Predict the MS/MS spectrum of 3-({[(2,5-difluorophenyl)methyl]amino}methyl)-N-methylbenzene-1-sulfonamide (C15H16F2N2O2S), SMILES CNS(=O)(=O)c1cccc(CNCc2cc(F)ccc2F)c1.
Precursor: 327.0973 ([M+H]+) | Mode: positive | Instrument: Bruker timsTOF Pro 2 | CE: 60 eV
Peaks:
strong (>30%): 91.0552 127.0363 [C7H5F2+]
medium (5-30%): 107.0300 101.0207
weak (<5%): 77.0395
